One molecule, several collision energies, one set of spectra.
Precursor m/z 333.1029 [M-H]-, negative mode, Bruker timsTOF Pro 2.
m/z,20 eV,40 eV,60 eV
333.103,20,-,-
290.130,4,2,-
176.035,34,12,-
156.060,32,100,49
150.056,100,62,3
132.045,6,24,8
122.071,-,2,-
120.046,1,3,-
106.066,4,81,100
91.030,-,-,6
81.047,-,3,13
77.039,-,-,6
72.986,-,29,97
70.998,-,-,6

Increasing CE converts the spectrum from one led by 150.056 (C8H8NO2-) to one led by 106.066 (C7H8N-).
{"fragments": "176.035 C9H6NO3-; 156.060 C6H10N3S-; 150.056 C8H8NO2-; 132.045 C8H6NO-; 106.066 C7H8N-", "formula": "C15H18N4O3S", "smiles": "CC(C)(C)c1nnc(NC(=O)NCc2cccc(C(=O)O)c2)s1"}
